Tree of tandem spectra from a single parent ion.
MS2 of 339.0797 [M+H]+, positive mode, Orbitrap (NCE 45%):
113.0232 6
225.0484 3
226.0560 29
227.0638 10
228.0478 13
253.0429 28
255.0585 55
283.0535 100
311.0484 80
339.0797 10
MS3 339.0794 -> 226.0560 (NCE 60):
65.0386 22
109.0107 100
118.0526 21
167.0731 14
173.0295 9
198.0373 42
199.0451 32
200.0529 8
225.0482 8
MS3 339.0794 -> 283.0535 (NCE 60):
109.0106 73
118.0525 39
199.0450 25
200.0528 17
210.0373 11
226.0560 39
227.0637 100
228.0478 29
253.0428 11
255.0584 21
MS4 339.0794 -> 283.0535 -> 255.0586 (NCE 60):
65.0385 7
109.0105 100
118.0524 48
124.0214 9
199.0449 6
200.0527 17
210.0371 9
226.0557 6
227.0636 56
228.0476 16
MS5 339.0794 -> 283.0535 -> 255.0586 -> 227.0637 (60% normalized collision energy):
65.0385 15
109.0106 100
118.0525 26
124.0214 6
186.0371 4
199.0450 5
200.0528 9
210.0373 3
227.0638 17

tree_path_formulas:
C18H15N2O3S+ -(C5H5O3)-> C13H10N2S+
C18H15N2O3S+ -(C3H4O)-> C15H11N2O2S+ -(CO)-> C14H11N2OS+ -(CO)-> C13H11N2S+
formula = C18H14N2O3S
smiles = O=C(Nc1ccc(-c2nc3ccccc3s2)cc1)C1=COCCO1
